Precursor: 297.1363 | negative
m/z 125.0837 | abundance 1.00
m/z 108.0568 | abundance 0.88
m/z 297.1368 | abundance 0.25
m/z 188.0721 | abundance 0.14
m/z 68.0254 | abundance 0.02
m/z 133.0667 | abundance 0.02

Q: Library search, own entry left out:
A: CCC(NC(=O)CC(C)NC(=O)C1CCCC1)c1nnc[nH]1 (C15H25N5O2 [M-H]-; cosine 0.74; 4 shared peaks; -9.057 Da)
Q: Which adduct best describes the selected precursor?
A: [M-H]-
Q: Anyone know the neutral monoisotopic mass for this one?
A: 298.1430
Q: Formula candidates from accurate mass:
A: C16H18N4O2 (+2.0 ppm), C16H26OS2 (+3.6 ppm), C10H20F2N4O4 (-5.7 ppm), C12H24ClFN2O3 (-8.0 ppm), C9H23N4O5P (+10.0 ppm); 28 CHNOPSFCl formulas within 10 ppm
Q: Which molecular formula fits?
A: C16H18N4O2
Q: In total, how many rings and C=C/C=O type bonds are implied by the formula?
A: 10
Q: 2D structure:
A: Cc1ccc2occ(CC(=O)NC(C)(C)c3nnc[nH]3)c2c1
Q: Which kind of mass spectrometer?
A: Bruker timsTOF Pro 2
Q: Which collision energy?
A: stepped 20/40/60 eV
Q: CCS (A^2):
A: 172.9
